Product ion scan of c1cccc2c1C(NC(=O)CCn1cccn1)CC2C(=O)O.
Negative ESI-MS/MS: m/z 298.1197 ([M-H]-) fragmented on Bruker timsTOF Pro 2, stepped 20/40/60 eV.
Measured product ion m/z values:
67.031	117
115.055	94
138.067	222
186.092	29
254.130	999
298.120	43
Ion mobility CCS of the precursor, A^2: 167.8
